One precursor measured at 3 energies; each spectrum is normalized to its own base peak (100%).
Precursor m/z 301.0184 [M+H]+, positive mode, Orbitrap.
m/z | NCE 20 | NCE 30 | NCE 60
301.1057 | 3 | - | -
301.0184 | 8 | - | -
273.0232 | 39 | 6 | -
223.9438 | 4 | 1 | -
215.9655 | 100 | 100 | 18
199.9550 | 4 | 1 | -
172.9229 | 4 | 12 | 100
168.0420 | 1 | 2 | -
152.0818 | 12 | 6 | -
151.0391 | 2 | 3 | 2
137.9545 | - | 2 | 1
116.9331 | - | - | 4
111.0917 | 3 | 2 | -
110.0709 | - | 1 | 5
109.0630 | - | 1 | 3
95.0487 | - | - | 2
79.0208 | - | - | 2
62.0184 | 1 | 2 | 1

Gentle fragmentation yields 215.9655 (C7H7BrNO2+) as the main ion, while stronger fragmentation makes 172.9229 (C5H2BrO2+) the main ion.
Fragments	273.0232 C10H14BrN2O2+, 215.9655 C7H7BrNO2+, 172.9229 C5H2BrO2+
Formula	C11H13BrN2O3
Smiles	C1(=O)NCCN(C(=O)c2ccc(Br)o2)C1CC
